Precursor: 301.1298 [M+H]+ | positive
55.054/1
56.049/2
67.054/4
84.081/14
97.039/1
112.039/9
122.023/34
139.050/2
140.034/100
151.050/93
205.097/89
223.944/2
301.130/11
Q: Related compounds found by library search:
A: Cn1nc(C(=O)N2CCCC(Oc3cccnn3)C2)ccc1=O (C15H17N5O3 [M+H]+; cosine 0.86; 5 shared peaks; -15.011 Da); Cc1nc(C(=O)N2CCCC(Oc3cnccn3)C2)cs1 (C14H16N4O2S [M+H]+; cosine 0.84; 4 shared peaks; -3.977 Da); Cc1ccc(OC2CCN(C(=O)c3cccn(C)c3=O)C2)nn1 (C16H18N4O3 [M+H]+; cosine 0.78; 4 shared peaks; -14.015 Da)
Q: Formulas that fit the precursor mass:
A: C15H16N4O3 (+0.9 ppm), C12H25FO3S2 (-1.3 ppm), C12H23ClF2N2S (-4.4 ppm); 17 CHNOPSFCl formulas within 5 ppm
Q: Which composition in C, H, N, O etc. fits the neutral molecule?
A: C15H16N4O3
Q: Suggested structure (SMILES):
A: O=C(c1ccc[nH]c1=O)N1CCC(Oc2cnccn2)CC1
Q: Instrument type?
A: Orbitrap ID-X
Q: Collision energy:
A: merged NCE 15/20/60
